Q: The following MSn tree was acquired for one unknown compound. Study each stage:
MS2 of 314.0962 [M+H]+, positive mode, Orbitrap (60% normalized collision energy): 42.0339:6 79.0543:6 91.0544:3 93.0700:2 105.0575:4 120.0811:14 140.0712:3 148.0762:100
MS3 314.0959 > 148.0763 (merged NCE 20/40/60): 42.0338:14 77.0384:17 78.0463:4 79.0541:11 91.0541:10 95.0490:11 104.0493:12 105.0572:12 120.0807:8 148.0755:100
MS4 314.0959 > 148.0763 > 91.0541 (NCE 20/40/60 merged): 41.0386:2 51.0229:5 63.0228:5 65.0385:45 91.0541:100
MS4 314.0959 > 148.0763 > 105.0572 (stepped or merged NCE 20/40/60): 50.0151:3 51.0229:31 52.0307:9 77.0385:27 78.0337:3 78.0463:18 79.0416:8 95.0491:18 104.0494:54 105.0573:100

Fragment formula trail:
C16H16N3O2S+ -(C7H6N2OS)-> C9H10NO+ -(C2H3NO)-> C7H7+
C16H16N3O2S+ -(C7H6N2OS)-> C9H10NO+ -(C2H3O)-> C7H7N+
Give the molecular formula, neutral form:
C16H15N3O2S
What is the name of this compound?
4-(DIMETHYLAMINO)-N-[3-(THIOPHEN-2-YL)-1,2-OXAZOL-5-YL]BENZAMIDE
Translate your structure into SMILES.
CN(C)c1ccc(C(=O)Nc2cc(-c3cccs3)no2)cc1
